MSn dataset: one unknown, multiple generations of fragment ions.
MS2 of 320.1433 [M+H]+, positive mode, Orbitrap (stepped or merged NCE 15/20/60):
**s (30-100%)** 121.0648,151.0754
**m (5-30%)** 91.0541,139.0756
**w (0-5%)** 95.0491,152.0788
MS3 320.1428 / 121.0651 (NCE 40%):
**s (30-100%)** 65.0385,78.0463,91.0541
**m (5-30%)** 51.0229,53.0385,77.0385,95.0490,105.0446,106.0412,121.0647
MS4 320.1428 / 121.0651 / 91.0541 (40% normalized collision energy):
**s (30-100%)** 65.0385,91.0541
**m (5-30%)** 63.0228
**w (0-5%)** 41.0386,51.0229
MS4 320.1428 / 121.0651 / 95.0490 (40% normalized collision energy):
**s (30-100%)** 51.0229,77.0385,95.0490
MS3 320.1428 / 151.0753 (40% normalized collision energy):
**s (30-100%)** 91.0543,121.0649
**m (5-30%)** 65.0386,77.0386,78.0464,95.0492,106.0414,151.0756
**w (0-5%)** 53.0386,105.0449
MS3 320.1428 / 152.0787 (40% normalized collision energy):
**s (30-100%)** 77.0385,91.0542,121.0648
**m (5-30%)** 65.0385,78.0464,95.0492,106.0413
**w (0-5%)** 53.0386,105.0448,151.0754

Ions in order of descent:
C16H22N3O2S+, minus C8H13N3OS gives C8H9O+, minus CH2O gives C7H7+
C16H22N3O2S+, minus C8H13N3OS gives C8H9O+, minus C2H2 gives C6H7O+
C16H22N3O2S+, minus C7H11N3S gives C9H11O2+
formula: C16H21N3O2S
name: N-(2,4-dimethoxybenzyl)-N-[3-(2-pyrimidinylsulfanyl)propyl]amine
smiles: COc1ccc(CNCCCSc2ncccn2)c(OC)c1
